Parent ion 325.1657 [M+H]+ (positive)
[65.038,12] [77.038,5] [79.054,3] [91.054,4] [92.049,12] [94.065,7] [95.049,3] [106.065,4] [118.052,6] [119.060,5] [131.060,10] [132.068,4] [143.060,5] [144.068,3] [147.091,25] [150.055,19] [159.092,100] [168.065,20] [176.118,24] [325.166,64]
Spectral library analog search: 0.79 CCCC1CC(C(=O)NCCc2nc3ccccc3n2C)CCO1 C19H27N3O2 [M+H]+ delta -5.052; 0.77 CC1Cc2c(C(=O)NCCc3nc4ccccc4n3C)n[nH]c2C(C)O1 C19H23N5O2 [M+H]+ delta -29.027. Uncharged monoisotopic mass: 324.1586. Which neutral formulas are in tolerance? C14H25FO7 (0.0 ppm), C18H20N4O2 (-0.6 ppm), C15H24ClF3N2 (+1.3 ppm), C15H26F2O3S (+4.2 ppm); 18 CHNOPSFCl formulas within 5 ppm. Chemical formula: C18H20N4O2. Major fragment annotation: 176.118 C10H14N3+, 159.092 C10H11N2+, 150.055 C8H8NO2+, 147.091 C9H11N2+, 131.060 C8H7N2+, 118.052 C7H6N2+, 94.065 C6H8N+, 92.049 C6H6N+. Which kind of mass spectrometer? Orbitrap ID-X, MSn scans merged into one pseudo-MS2. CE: stepped or merged NCE 20/30/40/60.
